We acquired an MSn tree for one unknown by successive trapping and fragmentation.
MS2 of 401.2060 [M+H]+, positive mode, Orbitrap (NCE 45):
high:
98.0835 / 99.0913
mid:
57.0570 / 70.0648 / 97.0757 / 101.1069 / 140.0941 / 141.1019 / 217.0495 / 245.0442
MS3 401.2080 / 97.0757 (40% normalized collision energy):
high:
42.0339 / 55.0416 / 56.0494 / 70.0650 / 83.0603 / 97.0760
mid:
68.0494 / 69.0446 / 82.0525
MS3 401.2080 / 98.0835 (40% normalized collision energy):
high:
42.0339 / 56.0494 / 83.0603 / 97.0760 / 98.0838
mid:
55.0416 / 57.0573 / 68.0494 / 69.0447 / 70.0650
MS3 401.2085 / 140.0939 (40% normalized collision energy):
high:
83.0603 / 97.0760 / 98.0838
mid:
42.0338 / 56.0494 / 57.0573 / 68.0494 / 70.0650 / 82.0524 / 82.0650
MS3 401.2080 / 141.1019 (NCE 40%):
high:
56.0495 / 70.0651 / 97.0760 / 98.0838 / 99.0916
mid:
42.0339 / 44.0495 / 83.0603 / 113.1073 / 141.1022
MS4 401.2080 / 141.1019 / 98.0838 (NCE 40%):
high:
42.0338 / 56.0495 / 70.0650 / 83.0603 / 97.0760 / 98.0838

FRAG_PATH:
C22H29N2O5+, minus C17H20O5 gives C5H9N2+
C22H29N2O5+, minus C17H19O5 gives C5H10N2+
C22H29N2O5+, minus C15H17O4 gives C7H12N2O+
C22H29N2O5+, minus C15H16O4 gives C7H13N2O+, minus C2H3O gives C5H10N2+
Question: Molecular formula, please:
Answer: C22H28N2O5
Question: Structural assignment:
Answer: Cc1cc(=O)oc2c3c(cc(OCC(=O)N4CCN(C)CC4)c12)OC(C)(C)CC3
